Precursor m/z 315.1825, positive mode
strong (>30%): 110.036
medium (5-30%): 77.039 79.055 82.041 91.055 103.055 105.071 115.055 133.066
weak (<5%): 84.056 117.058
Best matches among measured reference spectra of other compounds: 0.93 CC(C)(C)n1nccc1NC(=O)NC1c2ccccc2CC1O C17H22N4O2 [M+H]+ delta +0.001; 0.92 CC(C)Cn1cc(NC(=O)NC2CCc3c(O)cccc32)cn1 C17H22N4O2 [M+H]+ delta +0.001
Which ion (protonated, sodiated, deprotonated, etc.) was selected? [M+H]+
Determine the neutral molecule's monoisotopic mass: 314.1743
Possible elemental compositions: C12H25F3N4S (+0.1 ppm), C17H22N4O2 (+3.0 ppm), C12H23ClN8 (+5.7 ppm); 28 CHNOPSFCl formulas within 10 ppm
Provide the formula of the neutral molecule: C17H22N4O2
For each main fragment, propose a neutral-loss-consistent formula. 133.066 C9H9O+, 115.055 C9H7+, 110.036 C4H4N3O+, 105.071 C8H9+, 103.055 C8H7+, 82.041 C3H4N3+, 79.055 C6H7+, 77.039 C6H5+
Note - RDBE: 9
Annotated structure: c1c(NC(=O)NC2c3ccccc3CC2O)cnn1CC(C)C
Instrument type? Bruker timsTOF Pro 2
CE: 60 eV
Collision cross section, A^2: 182.1
